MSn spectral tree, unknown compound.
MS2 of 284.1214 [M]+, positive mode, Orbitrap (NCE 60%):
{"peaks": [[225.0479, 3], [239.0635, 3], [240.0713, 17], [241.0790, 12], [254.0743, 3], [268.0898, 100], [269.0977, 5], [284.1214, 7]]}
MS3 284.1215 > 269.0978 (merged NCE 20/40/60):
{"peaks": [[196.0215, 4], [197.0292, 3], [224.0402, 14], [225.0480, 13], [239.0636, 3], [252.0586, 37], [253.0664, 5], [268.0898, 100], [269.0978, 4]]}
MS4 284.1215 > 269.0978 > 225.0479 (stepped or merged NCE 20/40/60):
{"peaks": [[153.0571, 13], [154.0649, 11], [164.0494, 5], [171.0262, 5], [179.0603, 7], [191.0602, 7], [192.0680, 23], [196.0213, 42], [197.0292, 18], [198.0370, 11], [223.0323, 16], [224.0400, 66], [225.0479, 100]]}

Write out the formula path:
C16H18N3S+ -(CH3)-> C15H15N3S+ -(C2H6N)-> C13H9N2S+
Suggest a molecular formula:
C16H18N3S+
Inferred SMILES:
CN(C)c1ccc2nc3ccc(=[N+](C)C)cc-3sc2c1
Give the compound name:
3-N,3-N,7-N,7-N-tetramethylphenothiazin-5-ium-3,7-diamine
